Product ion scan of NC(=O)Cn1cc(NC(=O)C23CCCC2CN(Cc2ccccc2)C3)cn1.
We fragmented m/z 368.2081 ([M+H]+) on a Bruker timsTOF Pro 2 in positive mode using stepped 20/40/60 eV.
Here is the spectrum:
<pre>
81.0708:3% C6H9+
91.0550:94% C7H7+
198.1285:3% C14H16N+
200.1440:16% C14H18N+
228.1389:53% C15H18NO+
231.1248:6% C12H15N4O+
350.1984:6% C20H24N5O+
368.2093:100% C20H26N5O2+
</pre>
Ion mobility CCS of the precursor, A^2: 197.7
